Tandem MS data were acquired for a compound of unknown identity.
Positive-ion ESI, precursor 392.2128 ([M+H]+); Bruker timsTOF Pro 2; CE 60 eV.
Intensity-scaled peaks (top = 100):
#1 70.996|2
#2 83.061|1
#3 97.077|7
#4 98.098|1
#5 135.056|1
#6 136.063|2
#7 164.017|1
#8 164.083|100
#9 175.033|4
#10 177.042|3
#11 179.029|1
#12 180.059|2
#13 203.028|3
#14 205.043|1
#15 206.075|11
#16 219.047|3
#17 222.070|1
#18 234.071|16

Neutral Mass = 391.2042
Fragments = 234.071 C11H12N3OS+; 206.075 C10H12N3S+; 203.028 C10H7N2OS+; 175.033 C9H7N2S+; 97.077 C5H9N2+
Formula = C19H29N5O2S
Rdbe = 8
Smiles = Cc1nn(C)c(=O)c(-c2nc(CN3CCN(CC(C)(C)O)CC3)cs2)c1C
